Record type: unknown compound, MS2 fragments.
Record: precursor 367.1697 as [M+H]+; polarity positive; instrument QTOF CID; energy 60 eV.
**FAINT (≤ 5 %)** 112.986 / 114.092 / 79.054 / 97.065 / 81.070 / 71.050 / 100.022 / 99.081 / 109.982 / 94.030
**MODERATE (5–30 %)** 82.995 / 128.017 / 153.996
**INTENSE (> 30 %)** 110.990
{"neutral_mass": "366.1613", "formula": "C18H26N2O4S", "groups": "amide; thiophene", "name": "N2,N5-bis[1-(oxolan-2-yl)ethyl]thiophene-2,5-dicarboxamide", "smiles": "CC(NC(=O)c1ccc(C(=O)NC(C)C2CCCO2)s1)C1CCCO1"}
